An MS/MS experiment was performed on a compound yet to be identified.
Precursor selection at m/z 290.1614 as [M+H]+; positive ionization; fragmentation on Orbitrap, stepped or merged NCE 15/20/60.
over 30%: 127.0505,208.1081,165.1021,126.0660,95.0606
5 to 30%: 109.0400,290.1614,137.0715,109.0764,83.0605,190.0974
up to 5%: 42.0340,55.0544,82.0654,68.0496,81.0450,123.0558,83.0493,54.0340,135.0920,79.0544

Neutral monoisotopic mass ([M+H]+): 290.1614 - 1.0073 = 289.1541 Da
A 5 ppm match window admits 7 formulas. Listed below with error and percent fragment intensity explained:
C14H19N5O2 +0.9 ppm, 100%
C11H20FN5O3 -3.1 ppm, 81%
C9H20ClN9 +3.8 ppm, 64%
C12H24N3O3P -4.9 ppm, 81%
In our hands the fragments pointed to C14H19N5O2: +0.9 ppm, RDBE 8.
Fragments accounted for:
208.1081 C10H14N3O2+, loss of C4H6N2
165.1021 C9H13N2O+, loss of C5H7N3O
137.0715 C7H9N2O+, loss of C7H11N3O
126.0660 C5H8N3O+, loss of C9H12N2O
109.0764 C6H9N2+, loss of C8H11N3O2
109.0400 C5H5N2O+, loss of C9H15N3O
95.0606 C5H7N2+, loss of C9H13N3O2
The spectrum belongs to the C14H19N5O2 compound C1CCOC1(CNC(=O)c1cn(C)cn1)c1cnn(C)c1.
